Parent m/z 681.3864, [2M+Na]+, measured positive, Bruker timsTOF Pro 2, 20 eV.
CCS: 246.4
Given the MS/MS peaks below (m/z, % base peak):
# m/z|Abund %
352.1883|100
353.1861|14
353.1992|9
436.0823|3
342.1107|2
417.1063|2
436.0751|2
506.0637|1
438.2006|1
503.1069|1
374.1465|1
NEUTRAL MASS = 329.1991
FORMULA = C20H27NO3
FRAGMENTS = 352.1883 C20H27NNaO3+
